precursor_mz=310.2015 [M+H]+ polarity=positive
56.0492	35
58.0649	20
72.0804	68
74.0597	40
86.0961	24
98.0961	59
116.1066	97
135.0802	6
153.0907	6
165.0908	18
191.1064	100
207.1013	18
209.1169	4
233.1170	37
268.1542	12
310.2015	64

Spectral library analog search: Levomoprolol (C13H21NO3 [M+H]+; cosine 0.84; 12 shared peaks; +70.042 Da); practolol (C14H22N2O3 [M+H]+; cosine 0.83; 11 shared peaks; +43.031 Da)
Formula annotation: C17H27NO4
Best-matching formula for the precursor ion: C17H28NO4+
Assign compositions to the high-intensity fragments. 191.1064 C12H15O2+; 116.1066 C6H14NO+; 72.0804 C4H10N+
So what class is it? Benzenoids / Phenol esters
Identity: Metipranolol
Proposed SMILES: CC(=O)Oc1c(C)cc(OCC(O)CNC(C)C)c(C)c1C
Which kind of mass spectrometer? Orbitrap ID-X
Collision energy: NCE 30%
